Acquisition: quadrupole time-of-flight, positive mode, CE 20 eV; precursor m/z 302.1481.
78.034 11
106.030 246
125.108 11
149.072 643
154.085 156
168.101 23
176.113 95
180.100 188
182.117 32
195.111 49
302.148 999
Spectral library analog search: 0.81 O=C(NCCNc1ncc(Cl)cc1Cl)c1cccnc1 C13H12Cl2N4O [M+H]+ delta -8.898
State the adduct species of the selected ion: [M+H]+
Formula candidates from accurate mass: C10H24ClN3O5 (+1.2 ppm), C14H18F3N3O (+2.1 ppm), C14H21F2N3S (-5.3 ppm), C9H25ClN5O2P (-8.7 ppm); 30 CHNOPSFCl formulas within 10 ppm
Predicted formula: C14H18F3N3O
Determine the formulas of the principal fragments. 180.100 C8H13F3N+; 176.113 C8H14F2N2+; 154.085 C6H11F3N+; 149.072 C8H9N2O+; 106.030 C6H4NO+
Candidate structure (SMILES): CC1(C)CN(CC(F)(F)F)CCN1Cc1ccc(C#N)o1
Name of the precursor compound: 5-{[2,2-dimethyl-4-(2,2,2-trifluoroethyl)piperazin-1-yl]methyl}furan-2-carbonitrile
